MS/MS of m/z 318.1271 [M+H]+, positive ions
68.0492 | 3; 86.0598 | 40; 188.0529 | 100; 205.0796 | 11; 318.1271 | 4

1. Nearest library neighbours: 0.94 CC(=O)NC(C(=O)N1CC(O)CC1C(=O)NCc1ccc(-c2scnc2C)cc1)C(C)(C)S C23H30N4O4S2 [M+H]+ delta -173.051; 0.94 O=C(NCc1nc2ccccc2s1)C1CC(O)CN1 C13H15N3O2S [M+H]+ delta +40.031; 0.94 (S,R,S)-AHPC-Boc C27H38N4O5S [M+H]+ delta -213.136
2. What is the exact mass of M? 317.1198
3. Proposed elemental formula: C16H19N3O2S
4. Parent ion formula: C16H20N3O2S+
5. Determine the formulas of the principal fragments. 205.0796 C11H13N2S+; 188.0529 C11H10NS+; 86.0598 C4H8NO+
6. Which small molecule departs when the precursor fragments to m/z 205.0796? C5H7NO2
7. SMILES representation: Cc1ncsc1-c1ccc(CNC(=O)C2CC(O)CN2)cc1
8. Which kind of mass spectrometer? Orbitrap ID-X
9. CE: NCE 30
